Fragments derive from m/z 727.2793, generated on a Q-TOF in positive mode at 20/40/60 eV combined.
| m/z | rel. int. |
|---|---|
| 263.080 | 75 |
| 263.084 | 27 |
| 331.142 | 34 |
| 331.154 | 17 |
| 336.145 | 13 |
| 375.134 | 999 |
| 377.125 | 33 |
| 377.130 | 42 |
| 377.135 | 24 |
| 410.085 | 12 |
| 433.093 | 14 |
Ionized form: [2M+Na]+. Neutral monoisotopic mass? 352.1457. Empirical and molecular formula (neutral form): C17H24N2O4S.
